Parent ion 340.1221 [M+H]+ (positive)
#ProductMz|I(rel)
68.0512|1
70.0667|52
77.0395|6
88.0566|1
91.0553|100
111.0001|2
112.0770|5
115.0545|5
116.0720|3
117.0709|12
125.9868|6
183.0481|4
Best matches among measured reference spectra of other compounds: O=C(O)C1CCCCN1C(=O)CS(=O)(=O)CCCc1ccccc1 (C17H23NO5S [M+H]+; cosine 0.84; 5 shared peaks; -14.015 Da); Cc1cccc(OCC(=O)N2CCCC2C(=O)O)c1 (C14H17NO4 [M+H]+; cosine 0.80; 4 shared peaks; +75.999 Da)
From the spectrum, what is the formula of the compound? C16H21NO5S
Annotated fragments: 183.0481 C9H11O2S+, 117.0709 C9H9+, 112.0770 C6H10NO+, 91.0553 C7H7+, 77.0395 C6H5+, 70.0667 C4H8N+
Diagnostic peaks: 91.0553 = benzyl/tropylium; 77.0395 = phenyl; 70.0667 = pyrrolinium (proline/pyrrolidine immonium)
Library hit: 1-[2-(3-phenylpropanesulfonyl)acetyl]pyrrolidine-2-carboxylic acid
Candidate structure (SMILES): O=C(O)C1CCCN1C(=O)CS(=O)(=O)CCCc1ccccc1
Instrument: Bruker timsTOF Pro 2
Which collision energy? 60 eV
CCS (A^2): 172.7
